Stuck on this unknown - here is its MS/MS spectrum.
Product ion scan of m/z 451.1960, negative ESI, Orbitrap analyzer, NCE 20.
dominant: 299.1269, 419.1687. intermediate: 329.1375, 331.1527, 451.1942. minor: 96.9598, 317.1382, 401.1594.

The [M-H]- assignment implies a neutral mass of 451.1960 + 1.0073 = 452.2033 Da.
5 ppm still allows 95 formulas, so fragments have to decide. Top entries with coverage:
C24H33FO5S 0.0 ppm, 99%
C20H24N10O3 0.0 ppm, 99%
C16H29FN6O8 +0.4 ppm, 99%
C17H33N4O8P -0.7 ppm, 99%
C23H32O9 -3.0 ppm, 99%
Tied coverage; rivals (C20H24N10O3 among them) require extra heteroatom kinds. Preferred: C23H32O9, -3.0 ppm, RDBE 8.
Sub-formulas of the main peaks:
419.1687 C22H27O8-, loss of methanol (CH4O)
331.1527 C19H23O5-, loss of C4H8O4
329.1375 C19H21O5-, loss of C4H10O4
317.1382 C18H21O5-, loss of C5H10O4
299.1269 C18H19O4-, loss of C5H12O5
Annotated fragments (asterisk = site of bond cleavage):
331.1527 *C(O)C(*)c1c(O)cc(CCC=CC=CCCC)c(C(=O)OC)c1O
329.1375 *C(O)C(*)c1c(O)cc(CCC=CC=CCCC)c(C(=O)OC)c1O
317.1382 *OC(*)c1c(O)cc(CCC=CC=CCCC)c(C(=O)OC)c1O
299.1269 *C(*)c1c(O)cc(CCC=CC=CCCC)c(C(=O)OC)c1O
Annotation: CCCC=CC=CCCc1cc(O)c(C2OC(CO)C(O)C(O)C2O)c(O)c1C(=O)OC, C23H32O9
